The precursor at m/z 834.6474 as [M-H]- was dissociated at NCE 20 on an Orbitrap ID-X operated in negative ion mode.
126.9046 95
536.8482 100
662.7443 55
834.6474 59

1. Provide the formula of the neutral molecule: C20H8I4O5
2. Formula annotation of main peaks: 662.7443 C19H6I3O3-; 536.8482 C19H7I2O3-; 126.9046 I-
3. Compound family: Organoheterocyclic compounds > Benzopyrans > 1-benzopyrans
4. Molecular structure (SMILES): O=C1OC2(c3ccccc31)c1cc(I)c(O)c(I)c1Oc1c2cc(I)c(O)c1I
5. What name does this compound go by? Erythrosin B
